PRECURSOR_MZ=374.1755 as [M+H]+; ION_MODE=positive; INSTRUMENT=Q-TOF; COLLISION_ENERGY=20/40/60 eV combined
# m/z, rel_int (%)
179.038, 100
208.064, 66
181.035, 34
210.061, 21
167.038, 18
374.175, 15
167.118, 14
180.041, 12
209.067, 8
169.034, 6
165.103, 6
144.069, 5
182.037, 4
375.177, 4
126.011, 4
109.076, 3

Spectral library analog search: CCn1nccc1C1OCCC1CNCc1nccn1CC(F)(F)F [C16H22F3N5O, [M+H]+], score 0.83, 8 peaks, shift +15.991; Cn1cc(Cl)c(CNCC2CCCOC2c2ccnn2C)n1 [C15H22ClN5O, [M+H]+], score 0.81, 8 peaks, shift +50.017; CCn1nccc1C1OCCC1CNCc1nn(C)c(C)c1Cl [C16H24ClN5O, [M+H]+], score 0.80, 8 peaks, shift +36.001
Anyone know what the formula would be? C19H24ClN5O
2D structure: CCn1nccc1C1OCCC1CNCc1nc2cc(Cl)ccc2n1C
